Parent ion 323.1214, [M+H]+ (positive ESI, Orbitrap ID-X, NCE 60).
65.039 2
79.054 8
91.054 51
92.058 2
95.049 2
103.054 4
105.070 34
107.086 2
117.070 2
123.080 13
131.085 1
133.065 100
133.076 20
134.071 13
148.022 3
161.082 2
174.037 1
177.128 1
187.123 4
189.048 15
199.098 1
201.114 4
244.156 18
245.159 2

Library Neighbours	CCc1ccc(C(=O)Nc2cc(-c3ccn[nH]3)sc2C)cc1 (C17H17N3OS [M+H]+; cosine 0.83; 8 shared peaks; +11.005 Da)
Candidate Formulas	C19H18N2OS (+0.4 ppm), C10H22Cl2F2N4O (+0.8 ppm), C13H23ClF4S (-1.2 ppm), C16H16F2N2O3 (+3.8 ppm), C10H19ClN6O4 (-4.7 ppm); 29 CHNOPSFCl formulas within 5 ppm
Formula	C19H18N2OS
Smiles	Cc1nc(-c2ccc(NC(=O)c3ccc(C)c(C)c3)cc2)cs1
